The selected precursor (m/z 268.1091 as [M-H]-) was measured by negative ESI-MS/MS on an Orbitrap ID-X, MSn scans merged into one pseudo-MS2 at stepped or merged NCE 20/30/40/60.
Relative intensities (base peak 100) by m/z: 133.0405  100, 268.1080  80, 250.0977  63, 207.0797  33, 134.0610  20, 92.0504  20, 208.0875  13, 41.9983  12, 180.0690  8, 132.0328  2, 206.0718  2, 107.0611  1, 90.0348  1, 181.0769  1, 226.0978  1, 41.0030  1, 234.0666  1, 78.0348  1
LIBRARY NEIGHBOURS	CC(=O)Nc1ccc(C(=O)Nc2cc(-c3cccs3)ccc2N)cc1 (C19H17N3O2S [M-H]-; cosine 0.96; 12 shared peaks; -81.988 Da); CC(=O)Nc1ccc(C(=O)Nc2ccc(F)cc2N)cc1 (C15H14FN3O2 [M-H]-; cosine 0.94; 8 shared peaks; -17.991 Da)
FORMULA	C15H15N3O2
FRAGMENTS	250.0977 C15H12N3O-, 207.0797 C13H9N3-, 133.0405 C7H5N2O-
DIAGNOSTIC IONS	41.9983 = cyanate
RDBE	10
CLASS	Anilides
GROUPS	amide; aniline nitrogen; benzene ring
NAME	Tacedinaline
SMILES	CC(=O)Nc1ccc(C(=O)Nc2ccccc2N)cc1
